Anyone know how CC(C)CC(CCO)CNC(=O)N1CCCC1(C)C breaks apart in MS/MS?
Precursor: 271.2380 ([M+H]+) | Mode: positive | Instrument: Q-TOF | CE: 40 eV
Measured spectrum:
m/z Height
69.0700 3
83.0860 92
84.0811 100
97.0650 3
98.0972 4
126.0923 54
128.1448 22
